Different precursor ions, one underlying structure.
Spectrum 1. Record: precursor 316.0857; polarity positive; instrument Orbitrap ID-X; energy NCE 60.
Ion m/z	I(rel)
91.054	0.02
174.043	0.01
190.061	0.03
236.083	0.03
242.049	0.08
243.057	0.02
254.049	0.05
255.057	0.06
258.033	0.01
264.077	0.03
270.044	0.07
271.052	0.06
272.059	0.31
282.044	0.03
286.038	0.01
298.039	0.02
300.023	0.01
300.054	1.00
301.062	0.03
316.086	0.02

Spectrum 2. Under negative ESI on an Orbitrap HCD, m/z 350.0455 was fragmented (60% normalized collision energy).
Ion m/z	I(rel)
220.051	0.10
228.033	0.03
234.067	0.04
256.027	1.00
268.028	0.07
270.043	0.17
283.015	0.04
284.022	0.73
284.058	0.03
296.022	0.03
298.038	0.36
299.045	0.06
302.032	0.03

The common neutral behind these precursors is 315.0784 from 316.0857 as [M+H]+, 315.0761 from 350.0455 as [M+Cl]-.
formula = C16H14ClN3O2
fragments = from the [M+Cl]- precursor, 298.038 C15H9ClN3O2-; 284.022 C14H7ClN3O2-; 270.043 C14H9ClN3O-; 268.028 C14H7ClN3O-; 256.027 C13H7ClN3O-
smiles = COc1cc2ncnc(Nc3cccc(Cl)c3)c2cc1OC
name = Tyrphostin
